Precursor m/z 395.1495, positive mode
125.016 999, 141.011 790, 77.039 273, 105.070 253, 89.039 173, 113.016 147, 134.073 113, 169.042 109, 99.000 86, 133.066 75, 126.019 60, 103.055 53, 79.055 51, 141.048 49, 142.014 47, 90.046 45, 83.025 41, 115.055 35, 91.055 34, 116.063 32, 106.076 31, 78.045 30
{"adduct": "[M+H]+", "formula": "C18H23ClN4O4", "diagnostic_ions": "125.016 = chlorobenzyl; 77.039 = phenyl", "smiles": "CCOc1cc(Cl)ccc1CNC(=O)N1CC(C)OC(c2nc(C)no2)C1", "instrument": "Bruker timsTOF Pro 2", "collision_energy": "60 eV", "ccs": "189.6"}
